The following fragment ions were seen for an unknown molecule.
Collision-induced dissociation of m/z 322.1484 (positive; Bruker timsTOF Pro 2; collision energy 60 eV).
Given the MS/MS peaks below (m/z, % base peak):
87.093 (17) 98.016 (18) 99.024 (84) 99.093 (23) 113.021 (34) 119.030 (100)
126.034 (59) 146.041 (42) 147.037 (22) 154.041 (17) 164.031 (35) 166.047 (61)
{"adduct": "[M+H]+", "neutral_mass": "321.1401", "precursor_ion": "C15H18F2N5O+", "formula": "C15H17F2N5O", "smiles": "CC(=O)N1CCN(Cc2cn(-c3ccc(F)c(F)c3)nn2)CC1"}
